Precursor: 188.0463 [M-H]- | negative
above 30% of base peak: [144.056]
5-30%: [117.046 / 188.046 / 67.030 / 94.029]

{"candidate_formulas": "C9H7N3O2 (-1.3 ppm), C6H11ClF3N (+1.9 ppm)", "formula": "C9H7N3O2", "fragments": "144.056 C8H6N3-, 94.029 C5H4NO-, 67.030 C3H3N2-", "smiles": "O=C(O)c1ccnc(-n2cccn2)c1", "instrument": "Orbitrap ID-X", "collision_energy": "NCE 15%"}
